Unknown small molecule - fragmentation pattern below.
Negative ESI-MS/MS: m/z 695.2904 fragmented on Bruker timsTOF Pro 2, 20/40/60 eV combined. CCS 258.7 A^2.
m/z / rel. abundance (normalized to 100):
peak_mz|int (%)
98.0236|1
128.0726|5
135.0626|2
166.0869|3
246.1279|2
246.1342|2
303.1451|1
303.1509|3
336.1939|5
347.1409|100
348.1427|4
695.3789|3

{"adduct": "[2M-H]-", "neutral_mass": "348.1485", "precursor_ion": "C36H41F2N4O8-", "fragments": "347.1409 C18H20FN2O4-, 128.0726 C6H10NO2-", "formula": "C18H21FN2O4", "rdbe": "9", "groups": "carboxylic acid, amide, lactam, benzene ring, piperidine, aryl fluoride", "smiles": "CN1C(=O)CC(C(=O)N2CCC(C(=O)O)CC2)C1c1ccc(F)cc1", "name": "1-[2-(4-fluorophenyl)-1-methyl-5-oxopyrrolidine-3-carbonyl]piperidine-4-carboxylic acid"}
